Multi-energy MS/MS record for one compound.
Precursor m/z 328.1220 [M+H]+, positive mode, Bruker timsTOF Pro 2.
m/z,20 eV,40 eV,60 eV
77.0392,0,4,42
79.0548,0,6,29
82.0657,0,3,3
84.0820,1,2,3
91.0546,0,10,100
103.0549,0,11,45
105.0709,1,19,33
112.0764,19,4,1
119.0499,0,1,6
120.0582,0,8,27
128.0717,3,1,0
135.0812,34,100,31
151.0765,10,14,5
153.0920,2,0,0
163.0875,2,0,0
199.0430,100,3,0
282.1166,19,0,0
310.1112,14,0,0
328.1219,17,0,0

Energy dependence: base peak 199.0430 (C9H11O3S+) at low CE -> 91.0546 (C7H7+) at high CE.
Q: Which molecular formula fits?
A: C15H21NO5S
Q: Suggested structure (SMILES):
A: O=S(=O)(c1cc(C)c(OC)cc1C)N1CCC(C(=O)O)CC1
